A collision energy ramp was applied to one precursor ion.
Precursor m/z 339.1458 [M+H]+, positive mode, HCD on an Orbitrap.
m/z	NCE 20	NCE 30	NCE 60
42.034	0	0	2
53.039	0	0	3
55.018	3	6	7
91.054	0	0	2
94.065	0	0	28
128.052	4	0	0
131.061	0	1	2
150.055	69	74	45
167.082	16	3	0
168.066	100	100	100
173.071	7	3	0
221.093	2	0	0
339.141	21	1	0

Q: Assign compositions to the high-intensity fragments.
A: 167.082 C8H11N2O2+; 150.055 C8H8NO2+; 94.065 C6H8N+
Q: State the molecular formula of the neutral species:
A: C18H18N4O3
Q: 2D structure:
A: Cc1cc(C)c(C(=O)NCCc2nc(-c3ccccc3)no2)c(=O)[nH]1
Q: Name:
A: EiM08-38895
